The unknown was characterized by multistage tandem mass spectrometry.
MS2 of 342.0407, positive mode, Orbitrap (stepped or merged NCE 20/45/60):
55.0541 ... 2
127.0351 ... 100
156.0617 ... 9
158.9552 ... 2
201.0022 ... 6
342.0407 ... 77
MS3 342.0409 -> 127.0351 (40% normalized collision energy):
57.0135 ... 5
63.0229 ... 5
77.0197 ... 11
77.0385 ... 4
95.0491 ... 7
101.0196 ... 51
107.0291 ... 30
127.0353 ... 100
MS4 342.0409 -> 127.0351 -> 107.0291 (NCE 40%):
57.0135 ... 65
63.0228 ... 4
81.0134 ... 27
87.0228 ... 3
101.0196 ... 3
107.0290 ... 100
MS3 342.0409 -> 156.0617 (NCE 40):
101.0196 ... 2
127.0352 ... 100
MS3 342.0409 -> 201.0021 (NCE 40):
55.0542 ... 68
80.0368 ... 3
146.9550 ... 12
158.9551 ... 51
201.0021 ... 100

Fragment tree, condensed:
C14H15BrF2N3+ -(C7H10BrN3)-> C7H5F2+ -(FH)-> C7H4F+
C14H15BrF2N3+ -(C6H7BrN2)-> C8H8F2N+
C14H15BrF2N3+ -(C7H5F2N)-> C7H10BrN2+
1. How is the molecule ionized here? [M+H]+
2. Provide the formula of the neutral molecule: C14H14BrF2N3
3. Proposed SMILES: Fc1ccc(CN2CC(Cn3cc(Br)cn3)C2)cc1F
4. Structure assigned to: 4-bromo-1-({1-[(3,4-difluorophenyl)methyl]azetidin-3-yl}methyl)-1H-pyrazole
